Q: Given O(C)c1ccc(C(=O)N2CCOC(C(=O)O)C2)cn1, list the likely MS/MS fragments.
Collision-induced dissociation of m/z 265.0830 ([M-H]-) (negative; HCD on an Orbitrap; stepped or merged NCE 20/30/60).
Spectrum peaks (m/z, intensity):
mz <- c(41.0028, 43.0185, 152.0348, 195.0772, 221.0926, 265.0824)
intensity <- c(0.248, 0.475, 0.038, 0.021, 0.066, 1.000)
annotation <- c("C2HO-", "C2H3O-", NA, "C9H11N2O3-", "C11H13N2O3-", "C12H13N2O5-")
